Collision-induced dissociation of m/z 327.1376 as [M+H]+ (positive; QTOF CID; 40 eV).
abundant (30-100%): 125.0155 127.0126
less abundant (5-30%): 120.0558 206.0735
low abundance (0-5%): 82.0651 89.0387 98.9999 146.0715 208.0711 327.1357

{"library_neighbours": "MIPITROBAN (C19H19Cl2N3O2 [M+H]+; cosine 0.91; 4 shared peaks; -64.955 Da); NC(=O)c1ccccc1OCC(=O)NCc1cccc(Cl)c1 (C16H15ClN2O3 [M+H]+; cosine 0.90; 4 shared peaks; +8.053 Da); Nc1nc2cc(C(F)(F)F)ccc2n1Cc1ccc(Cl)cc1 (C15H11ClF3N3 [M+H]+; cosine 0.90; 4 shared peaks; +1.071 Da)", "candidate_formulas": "C18H19ClN4 (+1.5 ppm), C18H21F3S (-3.9 ppm), C13H19FN6OS (-6.7 ppm), C19H14N6 (+7.1 ppm), C15H22F4OS (-7.4 ppm); 53 CHNOPSFCl formulas within 10 ppm", "formula": "C18H19ClN4", "diagnostic_ions": "125.0155 = chlorobenzyl", "groups": "tertiary amine, benzene ring, pyridine, piperidine, aryl chloride", "smiles": "Clc1ccc(CN2CCC(c3nnc4ccccn34)CC2)cc1"}
